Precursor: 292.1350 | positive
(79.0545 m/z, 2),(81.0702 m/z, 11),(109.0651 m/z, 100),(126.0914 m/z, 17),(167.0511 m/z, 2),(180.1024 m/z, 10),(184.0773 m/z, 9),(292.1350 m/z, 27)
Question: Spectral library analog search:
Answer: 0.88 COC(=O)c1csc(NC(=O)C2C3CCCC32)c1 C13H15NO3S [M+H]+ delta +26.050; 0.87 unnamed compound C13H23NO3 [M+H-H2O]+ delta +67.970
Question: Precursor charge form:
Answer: [M+H-NH3]+
Question: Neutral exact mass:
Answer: 308.1536
Question: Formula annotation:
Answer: C16H21FN2O3
Question: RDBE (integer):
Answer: 7
Question: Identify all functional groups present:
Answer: amide, benzene ring, aryl fluoride
Question: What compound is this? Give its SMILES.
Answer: C(CC(=O)NC1CCCCC1C(N)=O)Oc1ccccc1F
Question: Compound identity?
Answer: 2-[3-(2-fluorophenoxy)propanamido]cyclohexane-1-carboxamide
Question: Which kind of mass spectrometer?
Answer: Bruker timsTOF Pro 2
Question: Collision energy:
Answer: 20 eV
Question: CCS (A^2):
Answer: 163.4
